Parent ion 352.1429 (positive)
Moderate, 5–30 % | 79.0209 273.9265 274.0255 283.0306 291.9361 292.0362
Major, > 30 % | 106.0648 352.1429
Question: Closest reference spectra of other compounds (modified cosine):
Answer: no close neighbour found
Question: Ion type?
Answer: [M+Na]+
Question: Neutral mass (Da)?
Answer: 329.1540
Question: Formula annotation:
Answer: C18H20FN3O2
Question: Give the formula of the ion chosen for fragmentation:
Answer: C18H20FN3NaO2+
Question: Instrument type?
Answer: Orbitrap ID-X
Question: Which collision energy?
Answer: NCE 20
